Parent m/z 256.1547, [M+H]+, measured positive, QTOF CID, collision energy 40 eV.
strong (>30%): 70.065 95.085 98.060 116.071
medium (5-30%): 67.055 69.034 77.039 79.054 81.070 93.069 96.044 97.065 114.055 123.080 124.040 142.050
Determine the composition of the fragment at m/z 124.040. C6H6NO2+
Best-fit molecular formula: C13H21NO4
What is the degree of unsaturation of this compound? 4
SMILES: O=C(O)C1CCN(C(=O)CCC2CCOCC2)C1
